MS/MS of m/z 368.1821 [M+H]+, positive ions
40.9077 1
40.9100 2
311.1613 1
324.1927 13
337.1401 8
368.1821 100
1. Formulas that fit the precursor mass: C16H31FNO3PS (+0.5 ppm), C17H25N3O6 (+1.3 ppm), C18H21N7O2 (-2.3 ppm), C20H24F3NO2 (-3.0 ppm), C26H22FN (+3.3 ppm); 29 CHNOPSFCl formulas within 5 ppm
2. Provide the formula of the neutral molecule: C18H21N7O2
3. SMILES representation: Cc1cc2c(N3CC4CN(c5cc(=O)n(C)c(=O)[nH]5)CC4C3)nccn2n1
4. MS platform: Orbitrap ID-X
5. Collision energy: NCE 20%
